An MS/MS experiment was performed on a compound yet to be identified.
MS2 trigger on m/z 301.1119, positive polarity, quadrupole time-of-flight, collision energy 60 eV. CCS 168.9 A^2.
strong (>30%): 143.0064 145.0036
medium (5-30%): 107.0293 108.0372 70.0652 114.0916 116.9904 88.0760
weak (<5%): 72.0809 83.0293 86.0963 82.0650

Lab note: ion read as [M+H]+, so M = 301.1119 - 1.0073 = 300.1046 Da.
10 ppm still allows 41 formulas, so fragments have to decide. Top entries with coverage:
C9H15F3N4O4 +0.3 ppm, 73%
C14H18ClFN2O2 +1.8 ppm, 84%
C15H13FN4O2 +7.9 ppm, 47%
The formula C14H18ClFN2O2 best accounts for the observed fragments, at +1.8 ppm and RDBE 6.
Main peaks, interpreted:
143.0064 C7H5ClF+, loss of C7H14N2O2
114.0916 C6H12NO+, loss of C8H7ClFNO
108.0372 C7H5F+, loss of C7H14ClN2O2
107.0293 C7H4F+, loss of C7H15ClN2O2
70.0652 C4H8N+, loss of C10H11ClFNO2
Observed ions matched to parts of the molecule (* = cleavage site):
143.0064 *Cc1c(F)cccc1Cl
114.0916 *CC1CN(C)CCO1
108.0372 *Cc1c(*)cccc1F
107.0293 *Cc1c(*)cccc1F
So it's C1COC(CNC(=O)Cc2c(F)cccc2Cl)CN1C, which fits C14H18ClFN2O2.
Positional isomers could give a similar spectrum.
